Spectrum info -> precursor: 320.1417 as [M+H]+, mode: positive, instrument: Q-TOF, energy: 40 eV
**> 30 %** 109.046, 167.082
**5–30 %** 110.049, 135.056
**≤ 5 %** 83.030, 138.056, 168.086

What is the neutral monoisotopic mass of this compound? 319.1332
What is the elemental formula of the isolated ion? C16H19FN3O3+
Fragment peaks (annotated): 109.046 C7H6F+
m/z 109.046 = C7H6F+
Assign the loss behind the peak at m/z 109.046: C9H13N3O3
Which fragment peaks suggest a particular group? 109.046 = fluorobenzyl
Suggest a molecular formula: C16H18FN3O3
Rings/DBs: 9
Predicted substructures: ester; amide; methoxy; benzene ring; pyrazole; aryl fluoride
Resolved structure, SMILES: c1(C)nn(CC(=O)NCc2ccccc2F)c(C)c1C(=O)OC
